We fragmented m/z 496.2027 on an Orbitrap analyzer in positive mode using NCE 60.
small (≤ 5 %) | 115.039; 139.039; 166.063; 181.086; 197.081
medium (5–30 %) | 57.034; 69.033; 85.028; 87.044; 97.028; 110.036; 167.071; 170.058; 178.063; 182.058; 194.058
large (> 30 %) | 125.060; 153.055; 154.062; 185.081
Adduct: [M+NH4]+
Formula: C20H30O13
Smiles: COc1cc(OC2OC(COC3OCC(O)C(O)C3O)C(O)C(O)C2O)cc(OC)c1OC
